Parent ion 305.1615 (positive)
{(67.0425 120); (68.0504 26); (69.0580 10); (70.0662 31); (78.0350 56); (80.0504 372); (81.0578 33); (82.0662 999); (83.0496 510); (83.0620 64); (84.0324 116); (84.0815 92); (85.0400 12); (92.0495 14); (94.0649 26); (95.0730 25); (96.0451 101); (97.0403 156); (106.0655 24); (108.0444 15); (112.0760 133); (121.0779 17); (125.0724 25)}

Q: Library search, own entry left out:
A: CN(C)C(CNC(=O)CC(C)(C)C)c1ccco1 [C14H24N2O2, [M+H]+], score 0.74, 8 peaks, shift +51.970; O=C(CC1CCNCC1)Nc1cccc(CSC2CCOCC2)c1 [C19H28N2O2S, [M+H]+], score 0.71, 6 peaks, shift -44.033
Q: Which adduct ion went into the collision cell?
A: [M+H]+
Q: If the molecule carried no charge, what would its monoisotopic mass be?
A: 304.1535
Q: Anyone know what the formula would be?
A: C15H20N4O3
Q: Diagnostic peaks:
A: 84.0815 = tetrahydropyridinium (piperidine type)
Q: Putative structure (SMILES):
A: Cc1nonc1CC(=O)NC1C2CN(C(=O)C3(C)CC3)CC21
Q: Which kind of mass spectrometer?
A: Bruker timsTOF Pro 2
Q: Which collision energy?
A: 60 eV
Q: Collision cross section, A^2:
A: 180.8
